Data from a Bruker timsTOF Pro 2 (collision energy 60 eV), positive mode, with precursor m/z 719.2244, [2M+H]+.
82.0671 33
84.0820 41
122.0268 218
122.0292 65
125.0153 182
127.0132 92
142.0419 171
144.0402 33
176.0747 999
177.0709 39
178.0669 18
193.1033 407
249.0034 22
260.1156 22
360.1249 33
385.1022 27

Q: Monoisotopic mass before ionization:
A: 359.1070
Q: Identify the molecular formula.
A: C15H22ClN3O3S
Q: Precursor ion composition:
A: C30H45Cl2N6O6S2+
Q: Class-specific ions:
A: 125.0153 = chlorobenzyl, 84.0820 = tetrahydropyridinium (piperidine type)
Q: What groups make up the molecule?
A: sulfonamide, urea, benzene ring, piperidine, aryl chloride
Q: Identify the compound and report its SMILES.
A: CCS(=O)(=O)N1CCC(NC(=O)NCc2ccccc2Cl)CC1
Q: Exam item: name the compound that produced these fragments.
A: 1-[(2-chlorophenyl)methyl]-3-[1-(ethanesulfonyl)piperidin-4-yl]urea
